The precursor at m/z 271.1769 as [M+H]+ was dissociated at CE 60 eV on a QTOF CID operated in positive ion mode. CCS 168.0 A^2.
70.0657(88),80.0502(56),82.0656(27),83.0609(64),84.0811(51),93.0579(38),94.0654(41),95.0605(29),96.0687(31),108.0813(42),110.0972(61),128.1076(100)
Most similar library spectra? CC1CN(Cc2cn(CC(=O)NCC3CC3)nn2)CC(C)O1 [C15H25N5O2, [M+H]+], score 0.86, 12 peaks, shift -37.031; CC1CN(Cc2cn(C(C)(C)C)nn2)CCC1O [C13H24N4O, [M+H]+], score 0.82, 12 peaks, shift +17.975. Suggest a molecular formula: C12H22N4O3. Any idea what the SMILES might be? n1nc(CN2CC(C)OC(C)C2)cn1CC(O)CO.
